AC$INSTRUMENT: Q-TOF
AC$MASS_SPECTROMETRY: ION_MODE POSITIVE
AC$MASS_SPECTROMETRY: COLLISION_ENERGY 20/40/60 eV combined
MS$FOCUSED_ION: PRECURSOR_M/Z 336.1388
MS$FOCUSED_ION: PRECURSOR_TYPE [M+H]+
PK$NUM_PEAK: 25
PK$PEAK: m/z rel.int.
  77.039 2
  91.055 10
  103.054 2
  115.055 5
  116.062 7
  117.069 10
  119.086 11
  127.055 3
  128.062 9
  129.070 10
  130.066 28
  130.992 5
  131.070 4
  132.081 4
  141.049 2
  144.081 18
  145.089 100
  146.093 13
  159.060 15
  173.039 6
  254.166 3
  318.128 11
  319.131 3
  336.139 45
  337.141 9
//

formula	C16H21N3O3S
smiles	CC(C)n1cnc(S(=O)(=O)N2CCc3ccccc3C2CO)c1
name	(2-{[1-(propan-2-yl)-1H-imidazol-4-yl]sulfonyl}-1,2,3,4-tetrahydroisoquinolin-1-yl)methanol
